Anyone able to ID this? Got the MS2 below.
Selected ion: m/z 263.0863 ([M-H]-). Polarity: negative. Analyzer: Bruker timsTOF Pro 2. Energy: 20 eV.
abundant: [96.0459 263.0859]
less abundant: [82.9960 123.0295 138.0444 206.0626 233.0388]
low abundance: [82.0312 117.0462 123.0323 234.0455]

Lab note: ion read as [M-H]-, so M = 263.0863 + 1.0073 = 264.0936 Da.
Only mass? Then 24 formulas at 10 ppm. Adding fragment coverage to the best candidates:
C13H16N2O2S +1.2 ppm, 95%
C10H17FN2O3S -3.1 ppm, 89%
C10H14F2N2O4 +5.4 ppm, 94%
Tie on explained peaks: C13H16N2O2S vs C10H14F2N2O4. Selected C13H16N2O2S at +1.2 ppm, RDBE 7.
Which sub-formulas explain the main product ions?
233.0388 C11H9N2O2S-, loss of C2H6
138.0444 C6H6N2O2-, loss of C7H9S
96.0459 C5H6NO-, loss of C8H9NOS
82.9960 C4H3S-, loss of C9H12N2O2
82.0312 C4H4NO-, loss of C9H11NOS
Substructures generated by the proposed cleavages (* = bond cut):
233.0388 *C(NC(=O)c1c(C)noc1C)c1cccs1
138.0444 *NC(=O)c1c(C)noc1C
96.0459 *c1c(C)noc1C
82.9960 *c1cccs1
We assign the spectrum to 3,5-dimethyl-N-[1-(thiophen-2-yl)propyl]-1,2-oxazole-4-carboxamide, formula C13H16N2O2S, SMILES c1(C)noc(C)c1C(=O)NC(CC)c1cccs1.
